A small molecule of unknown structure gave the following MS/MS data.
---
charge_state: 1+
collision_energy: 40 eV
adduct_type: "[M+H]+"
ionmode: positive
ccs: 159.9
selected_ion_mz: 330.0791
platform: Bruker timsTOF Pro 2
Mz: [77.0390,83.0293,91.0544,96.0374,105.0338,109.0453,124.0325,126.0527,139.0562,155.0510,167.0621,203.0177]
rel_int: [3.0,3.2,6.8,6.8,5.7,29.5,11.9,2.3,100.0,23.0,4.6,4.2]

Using [M+H]+, the arithmetic 330.0791 - 1.0073 gives 329.0718 Da for M.
Of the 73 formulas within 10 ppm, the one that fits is C12H15F4NO3S (+2.9 ppm, RDBE 4).
Can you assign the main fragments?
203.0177 C8H8FO3S+, loss of C4H8F3N
109.0453 C7H6F+, loss of C5H10F3NO3S; fluorobenzyl
105.0338 C7H5O+, loss of C5H11F4NO2S
96.0374 C6H5F+, loss of C6H11F3NO3S
91.0544 C7H7+, loss of C5H9F4NO3S
Fragment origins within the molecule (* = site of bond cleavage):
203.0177 *S(=O)(=O)c1ccc(OC)c(F)c1C
109.0453 *c1ccc(*)c(F)c1C
Result: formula C12H15F4NO3S, SMILES FC(F)(F)CCN(C)S(=O)(=O)c1ccc(OC)c(F)c1C
